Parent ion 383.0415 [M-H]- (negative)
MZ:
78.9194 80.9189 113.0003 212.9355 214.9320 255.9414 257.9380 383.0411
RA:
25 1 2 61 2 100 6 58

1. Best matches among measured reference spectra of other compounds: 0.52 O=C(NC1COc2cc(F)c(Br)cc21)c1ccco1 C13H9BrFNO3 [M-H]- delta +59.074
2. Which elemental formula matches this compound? C16H18BrFN2O3
3. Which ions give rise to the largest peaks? 255.9414 C9H4BrFNO2-; 212.9355 C8H3BrFO-; 78.9194 Br-
4. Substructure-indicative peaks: 78.9194 = bromide
5. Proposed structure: C1(NC(=O)N2CCOCC3(CC3)C2)COc2cc(F)c(Br)cc21
6. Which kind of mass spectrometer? Bruker timsTOF Pro 2
7. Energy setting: stepped 20/40/60 eV
8. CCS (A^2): 179.1
